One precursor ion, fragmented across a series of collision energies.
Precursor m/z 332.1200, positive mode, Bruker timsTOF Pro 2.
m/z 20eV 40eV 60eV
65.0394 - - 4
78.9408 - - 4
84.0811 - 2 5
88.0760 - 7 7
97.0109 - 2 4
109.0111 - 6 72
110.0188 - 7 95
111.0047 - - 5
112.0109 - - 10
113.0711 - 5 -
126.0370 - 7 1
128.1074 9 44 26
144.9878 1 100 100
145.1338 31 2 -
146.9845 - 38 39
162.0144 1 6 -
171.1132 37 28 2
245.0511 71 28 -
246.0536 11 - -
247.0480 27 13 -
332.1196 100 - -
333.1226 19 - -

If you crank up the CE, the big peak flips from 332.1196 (C14H23ClN3O2S+) to 144.9878 (C6H6ClS+).
Q: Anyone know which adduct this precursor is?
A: [M+H]+
Q: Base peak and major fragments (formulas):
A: 245.0511 C10H14ClN2OS+, 171.1132 C8H15N2O2+, 145.1338 C7H17N2O+, 144.9878 C6H6ClS+, 128.1074 C7H14NO+, 110.0188 C6H6S+, 109.0111 C6H5S+
Q: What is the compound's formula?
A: C14H22ClN3O2S
Q: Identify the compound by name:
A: 3-[2-(5-chlorothiophen-2-yl)ethyl]-1-[2-(morpholin-4-yl)propyl]urea
Q: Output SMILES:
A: Clc1ccc(CCNC(=O)NCC(C)N2CCOCC2)s1
